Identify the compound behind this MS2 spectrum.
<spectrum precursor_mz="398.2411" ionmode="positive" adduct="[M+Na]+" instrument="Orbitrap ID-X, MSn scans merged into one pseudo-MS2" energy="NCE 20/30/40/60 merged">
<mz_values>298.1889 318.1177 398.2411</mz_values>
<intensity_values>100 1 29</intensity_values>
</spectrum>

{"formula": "C21H33N3O3", "smiles": "CN(C)N(C)C(=O)C1(Cc2ccccc2)CCCN(C(=O)OC(C)(C)C)C1"}
